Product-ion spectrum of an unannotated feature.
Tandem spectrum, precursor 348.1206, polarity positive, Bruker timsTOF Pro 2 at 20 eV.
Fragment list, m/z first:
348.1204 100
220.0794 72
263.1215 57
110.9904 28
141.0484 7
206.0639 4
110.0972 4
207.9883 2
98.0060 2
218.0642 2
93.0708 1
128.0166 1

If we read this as [M+H]+, the neutral should be 348.1206 - 1.0073 = 347.1133 Da.
formula_candidates=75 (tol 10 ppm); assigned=C17H21N3OS2; error=+2.1 ppm; rdbe=9
Product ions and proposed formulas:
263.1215 C14H19N2OS+, loss of C3H3NS
220.0794 C12H14NOS+, loss of C5H8N2S
206.0639 C11H12NOS+, loss of C6H10N2S
141.0484 C6H9N2S+, loss of C11H13NOS
110.9904 C5H3OS+, loss of C12H19N3S
110.0972 C7H12N+, loss of C10H10N2OS2
These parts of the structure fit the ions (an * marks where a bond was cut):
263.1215 *CN(C)C1CC12CCN(C(=O)c1cccs1)CC2
220.0794 *C1CC12CCN(C(=O)c1cccs1)CC2
206.0639 *CC1(*)CCN(C(=O)c2cccs2)CC1
141.0484 *C(*)N(C)Cc1nccs1
The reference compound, CN(Cc1nccs1)C1CC12CCN(C(=O)c1cccs1)CC2, has the formula C17H21N3OS2.
